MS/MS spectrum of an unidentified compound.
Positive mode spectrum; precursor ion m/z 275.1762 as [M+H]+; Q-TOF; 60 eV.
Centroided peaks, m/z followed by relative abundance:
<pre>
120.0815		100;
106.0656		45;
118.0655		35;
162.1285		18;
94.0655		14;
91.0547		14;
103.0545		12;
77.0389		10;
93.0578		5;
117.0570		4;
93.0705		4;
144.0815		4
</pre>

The [M+H]+ assignment implies a neutral mass of 275.1762 - 1.0073 = 274.1689 Da.
For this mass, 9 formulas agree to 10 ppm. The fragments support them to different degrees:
C9H22N8S +0.4 ppm, 73%
C16H22N2O2 +2.9 ppm, 99%
C11H23ClN6 +6.0 ppm, 9%
C9H19FN8O +8.5 ppm, 81%
Most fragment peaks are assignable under C16H22N2O2, so it is kept (+2.9 ppm, RDBE 7).
Subformula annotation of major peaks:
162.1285 C11H16N+, loss of C5H7NO2
120.0815 C8H10N+, loss of C8H13NO2
118.0655 C8H8N+, loss of C8H15NO2
106.0656 C7H8N+, loss of C9H15NO2
103.0545 C8H7+, loss of C8H16N2O2
94.0655 C6H8N+, loss of C10H15NO2
91.0547 C7H7+, loss of C9H16N2O2; benzyl/tropylium
Substructures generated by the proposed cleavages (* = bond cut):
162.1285 *N1CCCC(C)c2ccccc21
103.0545 *c1ccccc1C(*)C
Annotation: CCC(=O)NCC(=O)N1CCCC(C)c2ccccc21, C16H22N2O2
